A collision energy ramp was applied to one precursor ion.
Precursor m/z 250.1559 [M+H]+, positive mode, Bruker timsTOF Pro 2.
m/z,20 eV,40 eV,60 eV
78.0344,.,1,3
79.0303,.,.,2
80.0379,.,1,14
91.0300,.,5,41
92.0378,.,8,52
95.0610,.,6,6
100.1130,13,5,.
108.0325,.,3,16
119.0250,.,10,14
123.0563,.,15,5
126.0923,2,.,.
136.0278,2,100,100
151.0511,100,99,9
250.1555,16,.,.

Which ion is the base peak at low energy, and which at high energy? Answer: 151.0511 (C7H7N2O2+) and 136.0278 (C6H4N2O2+), respectively.
Assign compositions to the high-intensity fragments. 151.0511 C7H7N2O2+, 136.0278 C6H4N2O2+, 123.0563 C6H7N2O+, 119.0250 C6H3N2O+, 108.0325 C5H4N2O+, 100.1130 C6H14N+, 92.0378 C5H4N2+, 91.0300 C5H3N2+. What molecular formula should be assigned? C13H19N3O2. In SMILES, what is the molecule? COc1ncccc1NC(=O)N1CCC(C)CC1.
